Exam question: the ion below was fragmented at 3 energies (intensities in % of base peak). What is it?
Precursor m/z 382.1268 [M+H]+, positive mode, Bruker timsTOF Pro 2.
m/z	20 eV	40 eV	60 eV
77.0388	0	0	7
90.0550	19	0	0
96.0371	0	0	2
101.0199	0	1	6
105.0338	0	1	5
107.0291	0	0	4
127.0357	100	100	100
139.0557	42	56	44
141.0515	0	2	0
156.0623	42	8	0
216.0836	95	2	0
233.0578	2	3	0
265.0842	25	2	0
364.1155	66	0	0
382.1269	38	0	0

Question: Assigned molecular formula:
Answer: C19H18F3NO4
Question: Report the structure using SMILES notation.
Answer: COc1ccc(CC(=O)N(CCC(=O)O)Cc2ccc(F)c(F)c2)cc1F
